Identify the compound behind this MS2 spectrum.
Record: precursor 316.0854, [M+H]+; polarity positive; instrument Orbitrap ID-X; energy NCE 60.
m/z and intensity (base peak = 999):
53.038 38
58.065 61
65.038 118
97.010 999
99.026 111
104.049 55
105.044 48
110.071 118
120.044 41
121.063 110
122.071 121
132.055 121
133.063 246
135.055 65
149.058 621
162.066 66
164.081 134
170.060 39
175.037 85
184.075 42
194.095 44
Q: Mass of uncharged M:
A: 315.0790
Q: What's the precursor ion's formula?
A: C14H14N5O2S+
Q: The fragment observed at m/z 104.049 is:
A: C7H6N+
Q: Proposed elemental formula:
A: C14H13N5O2S
Q: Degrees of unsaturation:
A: 11
Q: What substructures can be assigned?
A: amide, methoxy, benzene ring, thiophene
Q: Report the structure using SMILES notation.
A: c1(-n2cnnn2)cc(NC(=O)Cc2cccs2)cc(OC)c1
Q: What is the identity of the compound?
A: N-[3-methoxy-5-(1H-tetraazol-1-yl)phenyl]-2-(2-thienyl)acetamide
